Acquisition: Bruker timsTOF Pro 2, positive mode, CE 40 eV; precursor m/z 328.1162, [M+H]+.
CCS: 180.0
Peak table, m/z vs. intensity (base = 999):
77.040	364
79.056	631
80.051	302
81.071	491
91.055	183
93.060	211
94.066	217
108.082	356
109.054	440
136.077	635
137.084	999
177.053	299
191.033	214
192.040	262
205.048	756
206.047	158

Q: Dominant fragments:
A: 205.048 C9H8F3O2+; 192.040 C8H7F3O2+; 191.033 C8H6F3O2+; 177.053 C8H8F3O+; 81.071 C6H9+
Q: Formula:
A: C16H16F3NO3
Q: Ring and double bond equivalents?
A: 8
Q: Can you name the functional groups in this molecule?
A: benzene ring; trifluoromethyl
Q: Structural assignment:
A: FC(F)(F)COc1ccc(OCc2noc3c2CCCC3)cc1
